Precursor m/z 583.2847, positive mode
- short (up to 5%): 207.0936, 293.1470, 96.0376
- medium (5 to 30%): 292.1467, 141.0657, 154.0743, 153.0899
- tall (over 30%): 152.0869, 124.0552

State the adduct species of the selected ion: [2M+H]+
Formula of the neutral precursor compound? C15H18FN3O2
Which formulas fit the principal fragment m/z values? 152.0869 C9H11FN+; 141.0657 C6H9N2O2+; 124.0552 C7H7FN+
Name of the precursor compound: 6-{[ethyl(4-fluorophenyl)amino]methyl}-1,3-dimethyl-1,2,3,4-tetrahydropyrimidine-2,4-dione
Inferred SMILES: CCN(Cc1cc(=O)n(C)c(=O)n1C)c1ccc(F)cc1
Instrument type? Bruker timsTOF Pro 2
Energy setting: 60 eV
CCS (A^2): 215.7
